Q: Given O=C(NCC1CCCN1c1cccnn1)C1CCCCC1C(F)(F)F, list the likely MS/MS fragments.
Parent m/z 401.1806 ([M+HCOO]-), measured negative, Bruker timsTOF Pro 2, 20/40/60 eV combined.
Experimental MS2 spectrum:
LARGE	295.156 [C17H19N4O-] 355.174 [C17H22F3N4O-] 335.168 [C17H21F2N4O-]
MEDIUM	315.162 [C17H20FN4O-] 134.061 [C8H8NO-] 94.040 [C4H4N3-] 267.150
SMALL	401.179
